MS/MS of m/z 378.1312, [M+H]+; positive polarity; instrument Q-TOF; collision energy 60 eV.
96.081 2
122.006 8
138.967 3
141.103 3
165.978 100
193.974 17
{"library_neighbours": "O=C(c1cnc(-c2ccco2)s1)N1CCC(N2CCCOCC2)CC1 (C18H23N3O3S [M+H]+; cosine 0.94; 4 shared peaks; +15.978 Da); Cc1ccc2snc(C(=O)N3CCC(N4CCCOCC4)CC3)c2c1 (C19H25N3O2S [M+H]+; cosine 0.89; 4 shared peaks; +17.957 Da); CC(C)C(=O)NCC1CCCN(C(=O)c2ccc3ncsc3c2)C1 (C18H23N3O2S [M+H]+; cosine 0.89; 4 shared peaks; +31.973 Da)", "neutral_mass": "377.1232", "candidate_formulas": "C18H23N3O2S2 (+2.0 ppm), C23H20FNOS (-2.8 ppm), C17H19N3O7 (+4.3 ppm), C11H23F3N5O2PS (-6.1 ppm), C11H20FN9OS2 (+6.1 ppm); 110 CHNOPSFCl formulas within 10 ppm", "formula": "C18H23N3O2S2", "groups": "amide; piperidine; thiophene; thiazole", "smiles": "CCCC(=O)NCC1CCCN(C(=O)c2cnc(-c3ccsc3)s2)C1"}
